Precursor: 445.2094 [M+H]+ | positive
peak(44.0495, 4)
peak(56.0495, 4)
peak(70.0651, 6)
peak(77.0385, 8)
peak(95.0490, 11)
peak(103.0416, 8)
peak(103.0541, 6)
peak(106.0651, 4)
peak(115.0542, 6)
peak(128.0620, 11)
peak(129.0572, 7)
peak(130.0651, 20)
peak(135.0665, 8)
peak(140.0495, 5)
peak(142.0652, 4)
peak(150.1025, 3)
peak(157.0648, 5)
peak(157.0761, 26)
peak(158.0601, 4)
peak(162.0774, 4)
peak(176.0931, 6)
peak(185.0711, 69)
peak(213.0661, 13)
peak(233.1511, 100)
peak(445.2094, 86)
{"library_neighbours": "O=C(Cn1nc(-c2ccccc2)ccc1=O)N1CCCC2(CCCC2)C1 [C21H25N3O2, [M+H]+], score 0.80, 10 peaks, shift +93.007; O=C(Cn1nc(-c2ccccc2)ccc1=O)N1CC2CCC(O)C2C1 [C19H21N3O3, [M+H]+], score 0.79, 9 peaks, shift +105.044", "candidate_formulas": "C23H24N8O2 (-0.2 ppm), C23H38ClO2PS (+0.6 ppm), C20H39ClFO3PS (-2.0 ppm), C21H39Cl2FO2S (-2.4 ppm), C18H24F4N8O (+2.7 ppm); 82 CHNOPSFCl formulas within 5 ppm", "formula": "C23H24N8O2", "precursor_ion": "C23H25N8O2+", "fragments": "233.1511 C11H17N6+, 213.0661 C12H9N2O2+, 185.0711 C11H9N2O+, 157.0761 C10H9N2+, 135.0665 C6H7N4+, 95.0490 C6H7O+, 77.0385 C6H5+, 70.0651 C4H8N+", "smiles": "Cc1nnc2ccc(N3CCCN(C(=O)Cn4nc(-c5ccccc5)ccc4=O)CC3)nn12", "instrument": "Orbitrap ID-X, MSn scans merged into one pseudo-MS2", "collision_energy": "stepped or merged NCE 20/40/45/60"}
